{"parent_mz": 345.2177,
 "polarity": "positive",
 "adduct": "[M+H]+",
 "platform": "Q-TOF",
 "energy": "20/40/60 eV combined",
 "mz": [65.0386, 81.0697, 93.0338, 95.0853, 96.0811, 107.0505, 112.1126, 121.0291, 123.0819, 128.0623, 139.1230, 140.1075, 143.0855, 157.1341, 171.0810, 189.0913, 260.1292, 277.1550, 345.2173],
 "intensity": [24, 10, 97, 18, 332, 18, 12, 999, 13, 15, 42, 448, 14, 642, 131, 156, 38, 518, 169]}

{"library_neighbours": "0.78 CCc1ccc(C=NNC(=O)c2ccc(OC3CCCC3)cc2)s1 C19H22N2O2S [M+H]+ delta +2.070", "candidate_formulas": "C20H28N2O3 (+1.3 ppm), C10H29FN8O2S (-4.1 ppm), C14H30F2N2O5 (-5.4 ppm), C13H25FN8O2 (+5.7 ppm), C18H27F3N2O (+8.4 ppm); 27 CHNOPSFCl formulas within 10 ppm", "formula": "C20H28N2O3", "fragments": "277.1550 C15H21N2O3+, 189.0913 C12H13O2+, 171.0810 C12H11O+, 157.1341 C8H17N2O+, 140.1075 C8H14NO+, 121.0291 C7H5O2+, 96.0811 C6H10N+, 93.0338 C6H5O+", "smiles": "NC(=O)CCC1CCCN(C(=O)c2ccccc2OC2CCCC2)C1", "name": "3-{1-[2-(cyclopentyloxy)benzoyl]piperidin-3-yl}propanamide"}
